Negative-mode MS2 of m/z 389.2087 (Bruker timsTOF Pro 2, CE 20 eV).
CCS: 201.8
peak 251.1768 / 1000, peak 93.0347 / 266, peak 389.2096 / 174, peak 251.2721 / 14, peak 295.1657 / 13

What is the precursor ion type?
[M-H]-
Formula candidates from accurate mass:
C21H30N2O5 (+1.3 ppm), C11H32Cl2N10O (+5.7 ppm), C17H26N8O3 (+8.2 ppm); 65 CHNOPSFCl formulas within 10 ppm
State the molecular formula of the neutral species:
C21H30N2O5
Assigned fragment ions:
251.1768 C14H23N2O2-, 93.0347 C6H5O-
Predicted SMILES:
CC(C)(C)C(=O)N1CCC(C(=O)NC(C)(COc2ccccc2)C(=O)O)CC1
